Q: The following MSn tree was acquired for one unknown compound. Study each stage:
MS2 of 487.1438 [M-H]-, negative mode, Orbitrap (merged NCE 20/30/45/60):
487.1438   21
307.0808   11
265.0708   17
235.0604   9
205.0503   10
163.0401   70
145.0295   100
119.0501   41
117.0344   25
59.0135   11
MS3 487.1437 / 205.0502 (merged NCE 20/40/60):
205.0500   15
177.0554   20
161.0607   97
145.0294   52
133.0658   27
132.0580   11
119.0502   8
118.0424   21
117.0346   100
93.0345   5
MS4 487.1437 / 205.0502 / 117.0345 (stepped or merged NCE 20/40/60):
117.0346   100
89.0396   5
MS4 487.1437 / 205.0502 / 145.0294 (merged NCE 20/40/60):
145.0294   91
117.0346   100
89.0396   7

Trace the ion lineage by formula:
C21H27O13-, minus C10H18O9 gives C11H9O4-, minus C3H4O3 gives C8H5O-
C21H27O13-, minus C10H18O9 gives C11H9O4-, minus C2H4O2 gives C9H5O2-
- Identify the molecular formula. C21H28O13
- Propose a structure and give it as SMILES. O=C(C=Cc1ccc(O)cc1)OCC1OC(OC2(CO)OC(CO)C(O)C2O)C(O)C(O)C1O
